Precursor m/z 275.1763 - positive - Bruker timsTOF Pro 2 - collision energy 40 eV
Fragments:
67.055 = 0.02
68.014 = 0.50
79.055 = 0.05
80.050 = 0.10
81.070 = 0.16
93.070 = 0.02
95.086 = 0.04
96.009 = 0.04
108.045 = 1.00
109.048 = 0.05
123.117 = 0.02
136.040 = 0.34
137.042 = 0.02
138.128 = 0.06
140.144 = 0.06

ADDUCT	[M+H]+
FORMULA	C16H22N2O2
GROUPS	amide; piperidine
SMILES	O=C(c1conc1C1CC1)N1CCCC2(CCCC2)C1
